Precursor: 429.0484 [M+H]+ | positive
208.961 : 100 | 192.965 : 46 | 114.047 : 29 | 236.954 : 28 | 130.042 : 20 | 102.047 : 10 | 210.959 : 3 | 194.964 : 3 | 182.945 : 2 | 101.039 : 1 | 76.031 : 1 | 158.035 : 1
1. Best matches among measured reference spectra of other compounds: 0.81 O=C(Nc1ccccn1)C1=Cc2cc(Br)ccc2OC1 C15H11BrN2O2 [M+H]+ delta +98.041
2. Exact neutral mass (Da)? 428.0405
3. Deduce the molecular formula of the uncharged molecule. C17H21BrN2O4S
4. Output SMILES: C(=O)(NC1CCN(S(=O)(=O)CC)CC1)C1=Cc2cc(Br)ccc2OC1
5. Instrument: Bruker timsTOF Pro 2
6. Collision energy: 60 eV
7. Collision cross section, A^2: 191.8
